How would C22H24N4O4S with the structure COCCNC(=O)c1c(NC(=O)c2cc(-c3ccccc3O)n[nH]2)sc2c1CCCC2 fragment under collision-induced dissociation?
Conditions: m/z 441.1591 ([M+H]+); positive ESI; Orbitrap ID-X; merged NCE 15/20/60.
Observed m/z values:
44.049 Th, 0.02 [C2H6N+] / 76.075 Th, 0.11 [C3H10NO+] / 131.049 Th, 0.03 / 180.048 Th, 0.30 [C9H10NOS+] / 187.050 Th, 0.10 [C10H7N2O2+] / 205.061 Th, 1.00 / 206.027 Th, 0.02 [C10H8NO2S+] / 366.090 Th, 0.74 [C19H16N3O3S+]
